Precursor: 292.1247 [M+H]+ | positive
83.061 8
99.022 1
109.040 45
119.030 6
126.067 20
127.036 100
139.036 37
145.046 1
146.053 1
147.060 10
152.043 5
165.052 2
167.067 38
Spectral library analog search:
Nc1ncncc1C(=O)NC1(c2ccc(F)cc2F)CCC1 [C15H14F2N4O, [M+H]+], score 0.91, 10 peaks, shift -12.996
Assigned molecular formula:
C15H15F2N3O
Assign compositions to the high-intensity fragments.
167.067 C10H9F2+, 147.060 C10H8F+, 139.036 C8H5F2+, 127.036 C7H5F2+, 126.067 C5H8N3O+, 119.030 C8H4F+, 109.040 C5H5N2O+, 83.061 C4H7N2+
Degree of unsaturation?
9
Resolved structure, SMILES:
Cn1cc(C(=O)NC2(c3ccc(F)cc3F)CCC2)cn1
Which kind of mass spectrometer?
Bruker timsTOF Pro 2
Which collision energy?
40 eV
Collision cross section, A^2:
163.8
